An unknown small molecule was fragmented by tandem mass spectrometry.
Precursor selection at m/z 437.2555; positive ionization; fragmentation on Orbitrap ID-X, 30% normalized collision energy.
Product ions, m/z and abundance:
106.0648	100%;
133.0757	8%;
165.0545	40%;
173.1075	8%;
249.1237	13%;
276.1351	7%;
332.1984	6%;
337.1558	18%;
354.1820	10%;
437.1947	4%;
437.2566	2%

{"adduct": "[M+H]+", "formula": "C25H32N4O3", "smiles": "c1cccc2c1CNC1(CCN(C(=O)c3cccc(OC)c3OC)C1)C(NC(C)(C)C)=N2"}
